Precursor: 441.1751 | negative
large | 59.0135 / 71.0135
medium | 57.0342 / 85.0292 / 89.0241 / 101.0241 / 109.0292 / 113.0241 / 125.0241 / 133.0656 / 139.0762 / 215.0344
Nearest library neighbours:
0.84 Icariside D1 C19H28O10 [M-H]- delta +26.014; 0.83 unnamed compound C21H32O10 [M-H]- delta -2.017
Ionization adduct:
[M-H]-
Formula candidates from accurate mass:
C20H28ClF5N2O (+3.0 ppm), C21H30O10 (-3.4 ppm), C14H29F2N8O2PS (-3.6 ppm), C24H33Cl2FO2 (-4.0 ppm); 97 CHNOPSFCl formulas within 5 ppm
Which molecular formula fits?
C21H30O10
RDB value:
7
Which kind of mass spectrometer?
Orbitrap ID-X
Collision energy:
NCE 60
